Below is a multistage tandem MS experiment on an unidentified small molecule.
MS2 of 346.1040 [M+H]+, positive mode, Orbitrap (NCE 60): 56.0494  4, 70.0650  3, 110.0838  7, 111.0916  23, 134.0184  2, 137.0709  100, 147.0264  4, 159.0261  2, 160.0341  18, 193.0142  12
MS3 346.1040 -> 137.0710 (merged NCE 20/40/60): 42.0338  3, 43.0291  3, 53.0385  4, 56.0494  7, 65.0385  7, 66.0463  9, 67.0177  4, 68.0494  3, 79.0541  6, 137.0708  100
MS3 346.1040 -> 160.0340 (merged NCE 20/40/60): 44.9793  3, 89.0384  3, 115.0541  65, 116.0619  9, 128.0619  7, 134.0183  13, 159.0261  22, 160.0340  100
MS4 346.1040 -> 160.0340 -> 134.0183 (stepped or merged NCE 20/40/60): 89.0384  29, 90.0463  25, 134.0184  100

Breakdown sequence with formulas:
C17H20N3OS2+ -(C10H11NS2)-> C7H9N2O+
FORMULA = C17H19N3OS2
SMILES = Cc1nn(C)c(C)c1C(=O)NCCc1ccc(-c2cccs2)s1
NAME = N-(2-{[2,2'-bithiophene]-5-yl}ethyl)-1,3,5-trimethyl-1H-pyrazole-4-carboxamide
